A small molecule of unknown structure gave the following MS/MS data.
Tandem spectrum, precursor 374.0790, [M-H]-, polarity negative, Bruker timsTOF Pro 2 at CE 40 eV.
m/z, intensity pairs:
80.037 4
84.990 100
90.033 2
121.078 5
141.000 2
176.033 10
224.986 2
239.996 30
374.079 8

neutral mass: 375.0864
precursor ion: C15H15F3N3O3S-
fragments: 239.996 C7H5F3NO3S-; 121.078 C7H9N2-; 84.990 CF3O-
formula: C15H16F3N3O3S
rdbe: 8
groups: sulfonamide, benzene ring, imidazole, trifluoromethyl
smiles: O=S(=O)(NCC1CCn2ccnc2C1)c1ccccc1OC(F)(F)F
name: N-({5H,6H,7H,8H-imidazo[1,2-a]pyridin-7-yl}methyl)-2-(trifluoromethoxy)benzene-1-sulfonamide
